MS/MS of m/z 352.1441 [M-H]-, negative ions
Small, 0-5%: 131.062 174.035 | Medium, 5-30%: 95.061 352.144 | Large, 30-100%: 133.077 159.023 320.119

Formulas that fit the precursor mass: C10H24ClN9OS (+0.2 ppm), C16H16FN9 (+0.3 ppm), C15H23N5O3S (-2.2 ppm), C12H22ClF2N7O (-8.1 ppm); 54 CHNOPSFCl formulas within 10 ppm. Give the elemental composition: C15H23N5O3S. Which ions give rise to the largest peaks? 320.119 C14H18N5O2S-, 159.023 C5H7N2O2S-, 133.077 C8H9N2-. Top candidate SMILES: [nH]1c(C2CC(OC)CN2S(=O)(=O)c2c(C)cnn2C)nc(C)c1C. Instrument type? Bruker timsTOF Pro 2. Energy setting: stepped 20/40/60 eV. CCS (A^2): 183.1.
